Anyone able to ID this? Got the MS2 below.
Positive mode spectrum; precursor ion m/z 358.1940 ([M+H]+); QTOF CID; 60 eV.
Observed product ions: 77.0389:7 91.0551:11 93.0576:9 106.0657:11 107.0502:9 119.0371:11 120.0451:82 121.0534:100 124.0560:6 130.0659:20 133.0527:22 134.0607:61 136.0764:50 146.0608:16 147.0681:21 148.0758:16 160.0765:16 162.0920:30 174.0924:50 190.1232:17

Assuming [M+H]+, subtracting the adduct gives 358.1940 - 1.0073 = 357.1867 Da for the neutral.
Taking C20H24FN3O2 from the 46 candidates at 10 ppm (+4.1 ppm error, RDBE 10).
Main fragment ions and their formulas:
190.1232 C12H16NO+, loss of C8H9FN2O
148.0758 C9H10NO+, loss of C11H15FN2O
147.0681 C9H9NO+, loss of C11H16FN2O
133.0527 C8H7NO+, loss of C12H18FN2O
119.0371 C7H5NO+, loss of C13H20FN2O
Structural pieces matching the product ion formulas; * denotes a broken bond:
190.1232 *C1CCN(c2ccccc2OC)CC1
133.0527 *c1ccc(C(*)C(N)=O)cc1
119.0371 *N(*)c1ccccc1OC
Best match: COc1ccccc1N1CCC(NC(C(N)=O)c2ccc(F)cc2)CC1 [C20H24FN3O2]
